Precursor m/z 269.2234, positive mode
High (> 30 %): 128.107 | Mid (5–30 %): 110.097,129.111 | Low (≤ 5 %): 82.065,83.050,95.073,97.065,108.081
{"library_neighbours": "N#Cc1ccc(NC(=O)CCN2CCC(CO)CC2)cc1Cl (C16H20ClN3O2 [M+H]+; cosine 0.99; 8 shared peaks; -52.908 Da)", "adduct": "[M+H]+", "neutral_mass": "268.2151", "candidate_formulas": "C15H28N2O2 (+3.9 ppm), C10H26F2N6 (-9.6 ppm), C8H25FN8O (+9.6 ppm)", "formula": "C15H28N2O2", "fragments": "128.107 C7H14NO+; 110.097 C7H12N+; 83.050 C5H7O+", "smiles": "O=C(CN1CCC(CO)CC1)N1CCCCCCC1", "instrument": "Bruker timsTOF Pro 2", "collision_energy": "40 eV", "ccs": "168.9"}
